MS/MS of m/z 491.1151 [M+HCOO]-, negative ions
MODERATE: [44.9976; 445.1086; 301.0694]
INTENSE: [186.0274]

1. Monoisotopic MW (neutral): 446.1166
2. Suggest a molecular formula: C22H15F5N4O
3. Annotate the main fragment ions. 445.1086 C22H14F5N4O-
4. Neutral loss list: CH2O2 (formic acid from the adduct) to 445.1086
5. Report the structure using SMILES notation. O=C(NCc1ccc(F)cc1F)c1ccc(Cn2c(C(F)(F)F)nc3cccnc32)cc1
6. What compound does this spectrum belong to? N-[(2,4-DIFLUOROPHENYL)METHYL]-4-{[2-(TRIFLUOROMETHYL)-3H-IMIDAZO[4,5-B]PYRIDIN-3-YL]METHYL}BENZAMIDE
7. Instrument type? Orbitrap ID-X
8. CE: NCE 20
